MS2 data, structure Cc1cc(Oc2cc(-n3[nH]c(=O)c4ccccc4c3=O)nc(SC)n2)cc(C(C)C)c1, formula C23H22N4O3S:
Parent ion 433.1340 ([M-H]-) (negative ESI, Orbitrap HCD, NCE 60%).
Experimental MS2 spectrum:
strong (>30%): 146.023 173.107
medium (5-30%): 46.995 [CH3S-] 57.975 90.009 149.096 157.076 161.034
weak (<5%): 41.998 [CNO-] 65.998 158.084 173.071
